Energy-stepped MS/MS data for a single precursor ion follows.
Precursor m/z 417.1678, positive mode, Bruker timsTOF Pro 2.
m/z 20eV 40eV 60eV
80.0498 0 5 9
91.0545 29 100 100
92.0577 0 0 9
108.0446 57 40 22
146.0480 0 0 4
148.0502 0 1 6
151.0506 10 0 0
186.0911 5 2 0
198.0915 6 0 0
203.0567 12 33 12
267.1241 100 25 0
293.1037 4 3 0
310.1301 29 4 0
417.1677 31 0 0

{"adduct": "[M+H]+", "formula": "C22H20N6O3", "smiles": "C(NC(=O)c1cnn(-c2ccc(=O)[nH]n2)c1C)c1cccnc1OCc1ccccc1"}
